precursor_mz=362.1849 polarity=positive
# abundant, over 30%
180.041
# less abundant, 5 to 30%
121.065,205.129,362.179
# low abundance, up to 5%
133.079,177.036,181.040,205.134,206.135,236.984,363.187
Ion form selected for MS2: [M+Na]+
Candidate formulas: C15H28F3N3S (+0.2 ppm), C11H27FN7O2P (+2.6 ppm), C20H25N3O2 (+3.0 ppm), C15H26ClN7 (+5.5 ppm); 28 CHNOPSFCl formulas within 10 ppm
Top-ranked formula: C20H25N3O2
Assign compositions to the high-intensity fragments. 205.129 C10H18N2NaO+, 180.041 C10H7NNaO+, 121.065 C8H9O+
Which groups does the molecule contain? lactam; tertiary amine; benzene ring; pyridine; piperidine
Give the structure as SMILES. O=C1CCCCN1C1CCCN(Cc2cc3ccccc3[nH]c2=O)C1
Instrument: Bruker timsTOF Pro 2
Energy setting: 40 eV
Collision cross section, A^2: 186.8
